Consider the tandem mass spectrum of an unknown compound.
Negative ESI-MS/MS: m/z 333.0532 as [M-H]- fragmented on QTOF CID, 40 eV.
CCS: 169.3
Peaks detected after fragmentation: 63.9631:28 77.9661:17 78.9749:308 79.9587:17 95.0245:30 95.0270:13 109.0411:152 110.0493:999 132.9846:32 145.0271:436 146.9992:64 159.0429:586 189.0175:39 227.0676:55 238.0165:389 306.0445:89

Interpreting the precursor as [M-H]- gives M = 333.0532 + 1.0073, i.e. 334.0605 Da.
formula_candidates=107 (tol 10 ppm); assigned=C13H13F3N2O3S; error=+1.7 ppm; rdbe=7
Peak-by-peak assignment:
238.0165 C8H7F3NO2S-, loss of C5H5NO
159.0429 C8H6F3-, loss of C5H6N2O3S
145.0271 C7H4F3-, loss of C6H8N2O3S
109.0411 C5H5N2O-, loss of C8H7F3O2S
Substructure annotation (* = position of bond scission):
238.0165 *NS(=O)(=O)Cc1cccc(C(F)(F)F)c1
159.0429 *Cc1cccc(C(F)(F)F)c1
145.0271 *c1cccc(C(F)(F)F)c1
109.0411 *Nc1onc(C)c1C
ID: O=S(=O)(Cc1cccc(C(F)(F)F)c1)Nc1onc(C)c1C  FORMULA: C13H13F3N2O3S
